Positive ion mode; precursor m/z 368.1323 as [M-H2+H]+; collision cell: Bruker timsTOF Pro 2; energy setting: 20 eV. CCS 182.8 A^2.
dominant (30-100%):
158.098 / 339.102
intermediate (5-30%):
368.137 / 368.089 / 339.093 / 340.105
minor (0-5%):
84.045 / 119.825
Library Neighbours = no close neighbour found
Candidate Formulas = C21H23NO3S (+2.2 ppm), C8H20ClF4N9O (-2.4 ppm), C22H16FN5 (+4.6 ppm), C19H22F3NOS (+8.8 ppm); 82 CHNOPSFCl formulas within 10 ppm
Formula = C21H23NO3S
Smiles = CCS(=O)(=O)c1cccc(CC(=O)N2Cc3ccccc3C3(CC3)C2)c1
Name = 1-{2',3'-dihydro-1'H-spiro[cyclopropane-1,4'-isoquinolin]-2'-yl}-2-[3-(ethanesulfonyl)phenyl]ethan-1-one
